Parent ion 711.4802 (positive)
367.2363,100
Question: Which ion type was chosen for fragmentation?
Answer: [2M+Na]+
Question: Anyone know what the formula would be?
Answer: C21H32N2O2
Question: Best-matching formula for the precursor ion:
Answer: C42H64N4NaO4+
Question: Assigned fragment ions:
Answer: 367.2363 C21H32N2NaO2+
Question: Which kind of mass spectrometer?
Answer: Bruker timsTOF Pro 2
Question: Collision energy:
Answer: stepped 20/40/60 eV
Question: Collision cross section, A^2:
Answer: 273.1
